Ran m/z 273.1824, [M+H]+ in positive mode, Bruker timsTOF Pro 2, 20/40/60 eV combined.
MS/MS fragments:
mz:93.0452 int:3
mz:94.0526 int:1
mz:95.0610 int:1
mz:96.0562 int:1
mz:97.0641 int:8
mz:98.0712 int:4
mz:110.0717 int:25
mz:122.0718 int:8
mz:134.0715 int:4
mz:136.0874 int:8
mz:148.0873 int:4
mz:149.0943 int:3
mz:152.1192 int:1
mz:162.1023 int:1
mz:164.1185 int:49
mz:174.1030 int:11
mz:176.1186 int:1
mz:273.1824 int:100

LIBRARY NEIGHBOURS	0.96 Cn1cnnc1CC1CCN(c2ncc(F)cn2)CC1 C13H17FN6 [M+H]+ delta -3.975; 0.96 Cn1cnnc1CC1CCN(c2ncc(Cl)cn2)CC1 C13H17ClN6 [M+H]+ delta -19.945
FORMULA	C14H20N6
FRAGMENTS	174.1030 C10H12N3+; 164.1185 C9H14N3+; 136.0874 C7H10N3+; 134.0715 C7H8N3+; 122.0718 C6H8N3+; 110.0717 C5H8N3+; 98.0712 C4H8N3+; 97.0641 C4H7N3+
SMILES	Cc1ccnc(N2CCC(Cc3nncn3C)CC2)n1
